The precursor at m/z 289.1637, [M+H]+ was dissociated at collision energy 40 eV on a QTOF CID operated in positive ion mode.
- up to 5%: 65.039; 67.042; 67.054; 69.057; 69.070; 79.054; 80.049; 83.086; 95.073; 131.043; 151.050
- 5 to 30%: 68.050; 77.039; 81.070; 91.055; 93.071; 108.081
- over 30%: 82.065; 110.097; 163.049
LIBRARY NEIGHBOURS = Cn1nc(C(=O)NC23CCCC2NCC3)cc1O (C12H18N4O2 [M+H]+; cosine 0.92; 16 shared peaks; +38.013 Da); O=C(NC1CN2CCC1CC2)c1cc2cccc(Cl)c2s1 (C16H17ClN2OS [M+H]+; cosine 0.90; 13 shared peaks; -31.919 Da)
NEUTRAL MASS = 288.1562
FORMULA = C13H19F3N4
PRECURSOR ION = C13H20F3N4+
FRAGMENTS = 163.049 C6H6F3N2+; 110.097 C7H12N+; 82.065 C5H8N+
SMILES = Cn1nc(C(F)(F)F)cc1CNC1CCNC12CCC2
